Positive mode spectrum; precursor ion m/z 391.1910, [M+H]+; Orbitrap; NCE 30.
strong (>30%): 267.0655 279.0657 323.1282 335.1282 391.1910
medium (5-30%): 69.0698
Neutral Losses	C4H8 (butene) to 335.1282; C5H8 (isoprene (C5H8)) to 323.1282
Formula	C25H26O4
Class	Isoflavonoids / Isoflav-2-enes
Np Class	Shikimates and Phenylpropanoids; Isoflavonoids
Smiles	CC(C)=CCc1cc(-c2coc3c(CC=C(C)C)c(O)ccc3c2=O)ccc1O
Name	Erysubin f
Main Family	Fabaceae
